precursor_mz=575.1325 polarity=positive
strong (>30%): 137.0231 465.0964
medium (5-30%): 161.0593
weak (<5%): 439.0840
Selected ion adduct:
[M+H-H2O]+
What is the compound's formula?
C34H24O10
Label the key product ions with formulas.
465.0964 C28H17O7+, 161.0593 C10H9O2+, 137.0231 C7H5O3+
Connectivity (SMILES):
O=C1C2c3c(O)cc(-c4cc5ccc(O)cc5o4)cc3OC3(c4ccc(O)cc4O)OC23C2CC1(C)Oc1cc(O)ccc12
Annotated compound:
Mulberrofuran q
Most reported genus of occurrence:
Morus
Which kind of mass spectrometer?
Orbitrap ID-X
Collision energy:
NCE 20
